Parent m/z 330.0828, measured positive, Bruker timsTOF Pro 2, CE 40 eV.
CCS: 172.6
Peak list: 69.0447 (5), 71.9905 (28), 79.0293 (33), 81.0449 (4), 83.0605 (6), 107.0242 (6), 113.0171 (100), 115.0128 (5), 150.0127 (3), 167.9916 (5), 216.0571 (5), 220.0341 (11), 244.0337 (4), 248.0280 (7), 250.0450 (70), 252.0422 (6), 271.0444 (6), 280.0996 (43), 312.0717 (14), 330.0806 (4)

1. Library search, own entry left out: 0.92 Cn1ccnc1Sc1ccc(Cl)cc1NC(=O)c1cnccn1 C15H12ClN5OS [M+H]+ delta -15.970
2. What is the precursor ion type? [M+H]+
3. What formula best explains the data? C15H12FN5OS
4. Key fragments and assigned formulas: 312.0717 C15H11FN5S+, 250.0450 C11H9FN3OS+, 220.0341 C10H7FN3S+, 167.9916 C7H3FNOS+, 113.0171 C4H5N2S+, 107.0242 C5H3N2O+, 83.0605 C4H7N2+, 79.0293 C4H3N2+
5. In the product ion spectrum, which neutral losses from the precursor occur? H2O (water) to 312.0717
6. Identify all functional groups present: amide, benzene ring, imidazole, aryl fluoride
7. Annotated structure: Cn1ccnc1Sc1ccc(F)cc1NC(=O)c1cnccn1
8. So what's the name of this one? N-{5-fluoro-2-[(1-methyl-1H-imidazol-2-yl)sulfanyl]phenyl}pyrazine-2-carboxamide
